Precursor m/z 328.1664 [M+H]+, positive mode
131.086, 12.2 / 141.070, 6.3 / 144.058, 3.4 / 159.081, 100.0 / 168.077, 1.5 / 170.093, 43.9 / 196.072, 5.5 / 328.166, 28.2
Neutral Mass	327.1583
Formula	C18H21N3O3
Precursor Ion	C18H22N3O3+
Groups	amide; benzene ring; piperidine
Smiles	Cc1cccc(C2CC2C(=O)N2CCC(c3n[nH]c(=O)o3)CC2)c1
Instrument	Bruker timsTOF Pro 2
Collision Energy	20 eV
Ccs	183.2
